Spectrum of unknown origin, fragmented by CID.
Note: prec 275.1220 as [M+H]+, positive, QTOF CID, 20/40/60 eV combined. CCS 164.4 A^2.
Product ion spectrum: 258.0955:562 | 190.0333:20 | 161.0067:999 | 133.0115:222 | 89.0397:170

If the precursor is [M+H]+, then M = 275.1220 - 1.0073 = 274.1147 Da.
Got 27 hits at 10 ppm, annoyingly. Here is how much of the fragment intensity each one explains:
C7H20ClFN6S +1.6 ppm, 80%
C9H17F3N2O4 +2.5 ppm, 91%
C15H18N2OS +2.7 ppm, 100%
C8H15FN8S +8.3 ppm, 48%
Best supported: C15H18N2OS, mass error +2.7 ppm, RDBE 8.
Assign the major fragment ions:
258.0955 C15H16NOS+, loss of ammonia (H3N)
161.0067 C9H5OS+, loss of C6H14N2
133.0115 C8H5S+, loss of C7H14N2O
Portions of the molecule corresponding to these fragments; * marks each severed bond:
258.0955 *C1(C)CCN(C(=O)c2csc3ccccc23)CC1
161.0067 *C(=O)c1csc2ccccc12
133.0115 *c1csc2ccccc12
Everything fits CC1(N)CCN(C(=O)c2csc3ccccc23)CC1, a C15H18N2OS molecule.
